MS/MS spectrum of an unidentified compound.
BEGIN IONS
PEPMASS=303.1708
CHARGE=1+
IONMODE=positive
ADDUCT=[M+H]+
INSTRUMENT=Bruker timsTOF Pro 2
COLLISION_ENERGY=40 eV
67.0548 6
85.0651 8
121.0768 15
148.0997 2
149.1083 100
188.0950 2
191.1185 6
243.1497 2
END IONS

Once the [M+H]+ adduct is accounted for, M = 303.1708 - 1.0073 = 302.1635 Da.
Candidate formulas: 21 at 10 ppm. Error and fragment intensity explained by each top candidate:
C17H22N2O3 +1.6 ppm, 100%
C11H23N6O2P +5.0 ppm, 100%
C10H19FN8O2 +6.7 ppm, 100%
Tied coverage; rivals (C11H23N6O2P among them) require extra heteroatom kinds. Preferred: C17H22N2O3, +1.6 ppm, RDBE 8.
Annotated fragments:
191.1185 C11H15N2O+, loss of C6H8O2
149.1083 C9H13N2+, loss of C8H10O3
121.0768 C7H9N2+, loss of C10H14O3
85.0651 C5H9O+, loss of C12H14N2O2
67.0548 C5H7+, loss of C12H16N2O3
Fragment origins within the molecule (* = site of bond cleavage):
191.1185 *N1CCCN(C(C)=O)c2ccccc21
149.1083 *N1CCCN(*)c2ccccc21
85.0651 *C1CCCOC1
Record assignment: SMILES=CC(=O)N1CCCN(C(=O)C2CCCOC2)c2ccccc21; formula=C17H22N2O3
